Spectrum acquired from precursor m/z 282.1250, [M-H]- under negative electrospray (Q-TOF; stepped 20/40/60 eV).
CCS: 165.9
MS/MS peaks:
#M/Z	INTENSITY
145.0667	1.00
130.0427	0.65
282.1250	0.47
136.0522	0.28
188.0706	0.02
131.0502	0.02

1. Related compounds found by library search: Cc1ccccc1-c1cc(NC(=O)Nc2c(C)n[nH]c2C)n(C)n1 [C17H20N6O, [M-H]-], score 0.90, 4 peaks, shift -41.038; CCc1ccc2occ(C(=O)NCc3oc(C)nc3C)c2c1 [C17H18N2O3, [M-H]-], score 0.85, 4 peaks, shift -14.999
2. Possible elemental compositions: C16H17N3O2 (+0.7 ppm), C13H18FN3O3 (-3.3 ppm), C8H22ClN7S (-8.2 ppm), C9H22N3O5P (+9.1 ppm), C11H23FNO4P (-9.2 ppm); 22 CHNOPSFCl formulas within 10 ppm
3. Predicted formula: C16H17N3O2
4. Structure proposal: CCc1ccc2occ(C(=O)NCCc3cn[nH]c3)c2c1
